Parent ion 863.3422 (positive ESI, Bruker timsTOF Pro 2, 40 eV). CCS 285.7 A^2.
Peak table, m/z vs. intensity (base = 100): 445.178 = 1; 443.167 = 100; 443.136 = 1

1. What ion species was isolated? [2M+Na]+
2. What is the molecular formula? C21H23F3N4O2
3. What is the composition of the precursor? C42H46F6N8NaO4+
